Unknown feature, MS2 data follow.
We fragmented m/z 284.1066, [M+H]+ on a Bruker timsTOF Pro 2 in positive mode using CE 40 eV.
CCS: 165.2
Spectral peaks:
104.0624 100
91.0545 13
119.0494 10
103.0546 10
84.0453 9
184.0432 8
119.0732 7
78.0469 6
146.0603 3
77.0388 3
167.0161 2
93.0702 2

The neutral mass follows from [M+H]+ as 284.1066 - 1.0073 = 283.0993 Da.
Formula: C12H17N3O3S, +0.9 ppm, RDBE 6 (one of 31 candidates at 10 ppm).
Working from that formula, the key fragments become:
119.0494 C8H7O+, loss of C4H11N3O2S
104.0624 C8H8+, loss of C4H10N3O3S
103.0546 C8H7+, loss of C4H11N3O3S
91.0545 C7H7+, loss of C5H11N3O3S; benzyl/tropylium
84.0453 C4H6NO+, loss of C8H12N2O2S
What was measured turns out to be C(=O)(NCc1ccc(CS(N)(=O)=O)cc1)N1CCC1, i.e. C12H17N3O3S.
